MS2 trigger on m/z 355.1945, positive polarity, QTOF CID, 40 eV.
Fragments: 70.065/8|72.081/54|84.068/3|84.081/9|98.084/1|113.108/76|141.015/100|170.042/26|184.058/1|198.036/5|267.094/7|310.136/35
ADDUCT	[M+H]+
NEUTRAL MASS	354.1867
FRAGMENTS	141.015 C7H3F2O+; 113.108 C6H13N2+; 72.081 C4H10N+
FORMULA	C17H24F2N4O2
GROUPS	amide, tertiary amine, benzene ring, piperazine, aryl fluoride
SMILES	CN(C)CCN1CCN(C(=O)CNC(=O)c2ccc(F)cc2F)CC1
